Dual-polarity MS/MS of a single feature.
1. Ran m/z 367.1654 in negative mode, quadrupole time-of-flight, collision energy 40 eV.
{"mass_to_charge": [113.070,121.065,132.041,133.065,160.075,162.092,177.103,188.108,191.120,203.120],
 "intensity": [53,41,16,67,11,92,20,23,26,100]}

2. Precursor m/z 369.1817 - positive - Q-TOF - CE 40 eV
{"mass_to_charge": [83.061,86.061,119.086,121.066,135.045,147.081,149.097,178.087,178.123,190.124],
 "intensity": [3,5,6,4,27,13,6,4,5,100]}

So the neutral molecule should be 368.1727 from 367.1654 as [M-H]-, 368.1744 from 369.1817 as [M+H]+.
Q: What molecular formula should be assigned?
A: C21H24N2O4
Q: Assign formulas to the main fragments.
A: from the [M+H]+ precursor, 190.124 C12H16NO+, 149.097 C10H13O+, 147.081 C10H11O+, 135.045 C8H7O2+, 119.086 C9H11+
Q: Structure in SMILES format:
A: Cc1ccc2c(c1)CN(C(C)C(=O)NCc1ccc(C(=O)O)cc1)CCO2
